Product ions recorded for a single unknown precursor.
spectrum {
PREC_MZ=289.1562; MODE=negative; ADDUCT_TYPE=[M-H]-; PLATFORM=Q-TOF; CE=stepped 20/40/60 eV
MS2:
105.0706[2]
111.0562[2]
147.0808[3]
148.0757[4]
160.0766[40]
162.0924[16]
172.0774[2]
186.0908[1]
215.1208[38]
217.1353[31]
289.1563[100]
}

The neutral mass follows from [M-H]- as 289.1562 + 1.0073 = 290.1635 Da.
Exam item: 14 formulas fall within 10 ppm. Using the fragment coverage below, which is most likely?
C16H22N2O3 +1.5 ppm, 100%
C10H23N6O2P +5.1 ppm, 71%
C9H19FN8O2 +6.8 ppm, 100%
C14H19FN6 -7.1 ppm, 73%
Coverage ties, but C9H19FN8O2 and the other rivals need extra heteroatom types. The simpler C16H22N2O3 is right (+1.5 ppm; RDBE 7).
Here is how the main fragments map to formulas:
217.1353 C13H17N2O-, loss of C3H4O2
215.1208 C13H15N2O-, loss of C3H6O2
162.0924 C10H12NO-, loss of C6H9NO2
160.0766 C10H10NO-, loss of C6H11NO2
148.0757 C9H10NO-, loss of C7H11NO2
147.0808 C10H11O-, loss of C6H10N2O2
The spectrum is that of 3-[4-(3,5-dimethylbenzoyl)piperazin-1-yl]propanoic acid, C16H22N2O3, SMILES c1(C(=O)N2CCN(CCC(=O)O)CC2)cc(C)cc(C)c1.
